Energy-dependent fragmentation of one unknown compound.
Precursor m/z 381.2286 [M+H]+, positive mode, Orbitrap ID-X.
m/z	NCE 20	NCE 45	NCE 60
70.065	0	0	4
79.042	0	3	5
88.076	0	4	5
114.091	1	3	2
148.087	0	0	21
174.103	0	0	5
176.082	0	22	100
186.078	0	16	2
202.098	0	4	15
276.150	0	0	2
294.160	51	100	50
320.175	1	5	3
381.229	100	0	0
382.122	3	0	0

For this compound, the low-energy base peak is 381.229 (C22H29N4O2+) and the high-energy base peak is 176.082 (C9H10N3O+).
{"fragments": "294.160 C18H20N3O+, 202.098 C11H12N3O+, 186.078 C11H10N2O+, 176.082 C9H10N3O+, 148.087 C8H10N3+", "formula": "C22H28N4O2", "smiles": "Cc1cccc(C2CC(=O)c3c(C)nc(N4CCN(CCO)CC4)nc3C2)c1"}
